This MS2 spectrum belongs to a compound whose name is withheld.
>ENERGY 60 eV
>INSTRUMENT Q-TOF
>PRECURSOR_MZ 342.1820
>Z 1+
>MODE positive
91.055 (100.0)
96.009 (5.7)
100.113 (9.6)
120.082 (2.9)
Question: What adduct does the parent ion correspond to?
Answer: [M+H]+
Question: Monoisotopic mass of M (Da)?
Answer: 341.1739
Question: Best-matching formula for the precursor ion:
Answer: C19H24N3O3+
Question: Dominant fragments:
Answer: 100.113 C6H14N+; 96.009 C4H2NO2+; 91.055 C7H7+
Question: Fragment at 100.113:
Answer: C6H14N+
Question: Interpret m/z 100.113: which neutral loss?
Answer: C13H10N2O3
Question: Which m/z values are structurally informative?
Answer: 91.055 = benzyl/tropylium
Question: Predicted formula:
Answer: C19H23N3O3
Question: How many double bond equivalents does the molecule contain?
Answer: 10
Question: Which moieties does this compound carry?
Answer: amide, benzene ring, piperidine, pyrimidine
Question: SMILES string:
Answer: CC1CCN(C(=O)Cn2c(=O)ccn(Cc3ccccc3)c2=O)CC1
